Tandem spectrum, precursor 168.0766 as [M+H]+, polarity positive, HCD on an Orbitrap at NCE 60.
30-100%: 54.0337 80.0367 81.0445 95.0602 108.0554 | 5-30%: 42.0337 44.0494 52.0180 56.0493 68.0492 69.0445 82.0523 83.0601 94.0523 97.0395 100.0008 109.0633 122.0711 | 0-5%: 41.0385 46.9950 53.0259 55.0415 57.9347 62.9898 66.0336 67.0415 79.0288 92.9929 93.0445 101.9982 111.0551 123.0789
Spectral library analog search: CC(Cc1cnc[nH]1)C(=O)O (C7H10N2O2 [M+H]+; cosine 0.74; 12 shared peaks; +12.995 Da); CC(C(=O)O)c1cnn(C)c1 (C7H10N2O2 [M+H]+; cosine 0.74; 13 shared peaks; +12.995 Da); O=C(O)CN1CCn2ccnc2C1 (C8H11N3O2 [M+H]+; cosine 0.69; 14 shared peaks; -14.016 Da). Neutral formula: C7H9N3O2. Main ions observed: 81.0445 C4H5N2+, 80.0367 C4H4N2+, 54.0337 C3H4N+. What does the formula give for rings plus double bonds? 5. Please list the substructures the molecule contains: carboxylic acid. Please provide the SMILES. CN(CC(=O)O)c1cnccn1.
